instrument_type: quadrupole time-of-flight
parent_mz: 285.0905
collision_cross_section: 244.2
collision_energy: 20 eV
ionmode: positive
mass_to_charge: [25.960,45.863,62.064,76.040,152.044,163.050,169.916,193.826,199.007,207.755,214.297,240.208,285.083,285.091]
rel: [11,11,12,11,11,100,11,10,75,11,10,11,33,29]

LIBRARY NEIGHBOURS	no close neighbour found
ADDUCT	[M+H]+
NEUTRAL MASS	284.0831
FORMULA	C12H16N2O4S
GROUPS	primary amine, sulfonamide, benzene ring, pyrrolidine
SMILES	NC1CCN(S(=O)(=O)c2ccc3c(c2)OCCO3)C1
